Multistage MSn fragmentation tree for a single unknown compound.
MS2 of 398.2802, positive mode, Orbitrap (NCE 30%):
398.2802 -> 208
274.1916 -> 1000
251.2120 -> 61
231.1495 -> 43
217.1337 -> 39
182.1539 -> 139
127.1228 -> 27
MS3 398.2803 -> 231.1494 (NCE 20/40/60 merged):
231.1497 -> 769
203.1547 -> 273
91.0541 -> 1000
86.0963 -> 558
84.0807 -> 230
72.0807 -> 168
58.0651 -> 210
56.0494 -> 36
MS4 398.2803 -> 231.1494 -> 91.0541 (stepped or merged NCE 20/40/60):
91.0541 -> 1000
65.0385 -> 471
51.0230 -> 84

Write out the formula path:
C24H36N3O2+ -(C10H17NO)-> C14H19N2O+ -(C7H12N2O)-> C7H7+
{"adduct": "[M+H]+", "formula": "C24H35N3O2", "smiles": "O=C1C(N2CCCN(C(=O)CC3CCCCC3)CC2)CCN1Cc1ccccc1"}
